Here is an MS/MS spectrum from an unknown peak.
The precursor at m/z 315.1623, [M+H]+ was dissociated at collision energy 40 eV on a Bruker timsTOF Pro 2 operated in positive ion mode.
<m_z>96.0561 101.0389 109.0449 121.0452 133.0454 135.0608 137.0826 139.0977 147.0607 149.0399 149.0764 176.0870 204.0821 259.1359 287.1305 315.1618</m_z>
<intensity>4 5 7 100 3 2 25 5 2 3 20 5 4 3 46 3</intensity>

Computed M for [M+H]+: 315.1623 - 1.0073 = 314.1550
Taking C17H19FN4O from the 35 candidates at 10 ppm (+2.3 ppm error, RDBE 10).
Subformula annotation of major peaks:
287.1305 C15H16FN4O+, loss of ethylene (C2H4)
204.0821 C12H11FNO+, loss of C5H9N3
176.0870 C11H11FN+, loss of C6H9N3O
149.0764 C10H10F+, loss of C7H10N4O
139.0977 C6H11N4+, loss of C11H9FO
137.0826 C6H9N4+, loss of C11H11FO
121.0452 C8H6F+, loss of C9H14N4O
109.0449 C7H6F+, loss of C10H14N4O; fluorobenzyl
101.0389 C8H5+, loss of C9H15FN4O
Q: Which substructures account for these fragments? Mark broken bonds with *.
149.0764 *C1(c2ccc(F)cc2)CCC1
139.0977 *N1CCn2c(C)nnc2C1
137.0826 *N1CCn2c(C)nnc2C1
Which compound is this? 7-[1-(4-fluorophenyl)cyclobutanecarbonyl]-3-methyl-5H,6H,7H,8H-[1,2,4]triazolo[4,3-a]pyrazine, C17H19FN4O, SMILES Cc1nnc2n1CCN(C(=O)C1(c3ccc(F)cc3)CCC1)C2.
